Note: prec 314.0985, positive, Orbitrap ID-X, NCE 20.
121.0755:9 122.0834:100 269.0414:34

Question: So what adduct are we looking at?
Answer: [M+H]+
Question: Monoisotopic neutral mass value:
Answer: 313.0919
Question: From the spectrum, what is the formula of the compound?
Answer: C13H19N3O2S2
Question: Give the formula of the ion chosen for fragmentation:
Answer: C13H20N3O2S2+
Question: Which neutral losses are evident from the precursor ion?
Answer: C2H7N (dimethylamine or ethylamine) to 269.0414
Question: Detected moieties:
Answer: tertiary amine, sulfonamide, thiophene
Question: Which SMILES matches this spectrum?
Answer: c1(S(=O)(=O)NCC(c2cccn2C)N(C)C)cccs1
